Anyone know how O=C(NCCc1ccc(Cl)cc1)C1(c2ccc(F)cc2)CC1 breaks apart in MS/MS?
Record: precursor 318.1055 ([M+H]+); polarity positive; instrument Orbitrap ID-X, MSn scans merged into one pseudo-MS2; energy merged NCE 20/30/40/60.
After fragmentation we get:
MAJOR, > 30 %: 77.038 [C6H5+] / 95.049 [C6H7O+] / 103.054 [C8H7+] / 109.045 [C7H6F+] / 115.054 [C9H7+] / 135.060 [C9H8F+] / 139.031 [C8H8Cl+] / 318.105 [C18H18ClFNO+]. MODERATE, 5–30 %: 51.023 [C4H3+] / 133.045 [C9H6F+] / 290.111 [C17H18ClFN+].
